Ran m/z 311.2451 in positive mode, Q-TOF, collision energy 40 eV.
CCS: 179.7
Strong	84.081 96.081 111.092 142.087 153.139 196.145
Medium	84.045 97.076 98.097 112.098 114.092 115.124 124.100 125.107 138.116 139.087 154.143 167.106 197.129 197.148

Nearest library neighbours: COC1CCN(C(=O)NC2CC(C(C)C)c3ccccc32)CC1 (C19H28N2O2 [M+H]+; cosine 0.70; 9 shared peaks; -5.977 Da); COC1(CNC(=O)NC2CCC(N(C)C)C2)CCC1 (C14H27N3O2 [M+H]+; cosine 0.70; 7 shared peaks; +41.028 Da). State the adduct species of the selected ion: [M+H]+. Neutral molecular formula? C16H30N4O2. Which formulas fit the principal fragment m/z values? 196.145 C10H18N3O+; 153.139 C9H17N2+; 111.092 C6H11N2+. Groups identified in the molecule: tertiary amine, urea, piperazine, morpholine. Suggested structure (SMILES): CCN1CCN(C2CN(C(=O)N3CC(C)OC(C)C3)C2)CC1.
